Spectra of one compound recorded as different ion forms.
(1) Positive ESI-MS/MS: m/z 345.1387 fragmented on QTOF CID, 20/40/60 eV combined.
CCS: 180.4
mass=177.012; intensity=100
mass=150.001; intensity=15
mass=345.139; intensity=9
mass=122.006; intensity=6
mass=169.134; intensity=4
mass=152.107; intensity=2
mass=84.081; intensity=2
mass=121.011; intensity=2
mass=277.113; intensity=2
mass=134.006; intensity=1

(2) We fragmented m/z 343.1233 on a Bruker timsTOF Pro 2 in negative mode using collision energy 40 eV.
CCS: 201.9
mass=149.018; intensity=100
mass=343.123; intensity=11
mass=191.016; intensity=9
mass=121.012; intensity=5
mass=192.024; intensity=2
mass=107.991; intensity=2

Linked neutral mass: 344.1314 from 345.1387 as [M+H]+, 344.1306 from 343.1233 as [M-H]-
1. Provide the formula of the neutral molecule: C17H20N4O2S
2. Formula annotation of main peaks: from the [M-H]- precursor, 149.018 C7H5N2S-
3. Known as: N-(1-cyclopropanecarbonylpiperidin-4-yl)-3-(thiophen-3-yl)-1H-pyrazole-4-carboxamide
4. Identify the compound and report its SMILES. C(=O)(C1CC1)N1CCC(NC(=O)c2c[nH]nc2-c2ccsc2)CC1
